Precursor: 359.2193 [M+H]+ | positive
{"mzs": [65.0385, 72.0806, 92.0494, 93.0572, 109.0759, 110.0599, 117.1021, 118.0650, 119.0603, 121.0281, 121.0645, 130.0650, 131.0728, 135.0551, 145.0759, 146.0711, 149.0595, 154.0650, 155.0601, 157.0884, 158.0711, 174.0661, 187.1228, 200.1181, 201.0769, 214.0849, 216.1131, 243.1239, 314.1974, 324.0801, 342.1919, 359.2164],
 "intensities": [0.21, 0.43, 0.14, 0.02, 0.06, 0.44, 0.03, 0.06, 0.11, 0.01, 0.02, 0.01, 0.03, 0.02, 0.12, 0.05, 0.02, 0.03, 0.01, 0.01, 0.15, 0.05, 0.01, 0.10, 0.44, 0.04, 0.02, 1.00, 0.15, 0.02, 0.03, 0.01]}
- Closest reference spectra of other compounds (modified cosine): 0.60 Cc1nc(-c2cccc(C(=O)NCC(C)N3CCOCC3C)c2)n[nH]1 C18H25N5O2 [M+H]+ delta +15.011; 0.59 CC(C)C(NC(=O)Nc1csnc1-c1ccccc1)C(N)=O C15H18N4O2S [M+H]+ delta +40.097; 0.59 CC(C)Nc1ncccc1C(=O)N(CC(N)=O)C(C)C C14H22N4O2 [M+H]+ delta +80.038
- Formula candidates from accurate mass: C18H26N6O2 (+0.8 ppm), C13H29F3N6S (-1.8 ppm), C13H27ClN10 (+3.2 ppm); 18 CHNOPSFCl formulas within 5 ppm
- Elemental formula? C18H26N6O2
- Top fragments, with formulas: 243.1239 C13H15N4O+, 201.0769 C10H9N4O+, 110.0599 C6H8NO+, 72.0806 C4H10N+, 65.0385 C5H5+
- Inferred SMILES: CCCc1c(NC(=O)NC(CCC)C(N)=O)cnn1-c1cc(C)ccn1
- Instrument: Orbitrap ID-X, MSn scans merged into one pseudo-MS2
- Collision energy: NCE 15/20/40/60 merged
